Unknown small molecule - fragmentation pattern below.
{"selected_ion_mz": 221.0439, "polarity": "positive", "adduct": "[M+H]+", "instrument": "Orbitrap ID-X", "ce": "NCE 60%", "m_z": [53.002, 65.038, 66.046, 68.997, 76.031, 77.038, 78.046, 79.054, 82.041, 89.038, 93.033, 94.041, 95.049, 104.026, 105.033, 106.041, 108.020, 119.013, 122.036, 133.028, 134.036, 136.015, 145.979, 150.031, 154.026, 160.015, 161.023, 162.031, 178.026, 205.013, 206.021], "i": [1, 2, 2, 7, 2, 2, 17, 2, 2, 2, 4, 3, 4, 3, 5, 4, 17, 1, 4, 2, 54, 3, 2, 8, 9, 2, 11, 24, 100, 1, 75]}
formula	C11H8O5
name	5-METHOXY-4-OXO-4H-CHROMENE-2-CARBOXYLIC ACID
smiles	c1(C(=O)O)cc(=O)c2c(OC)cccc2o1
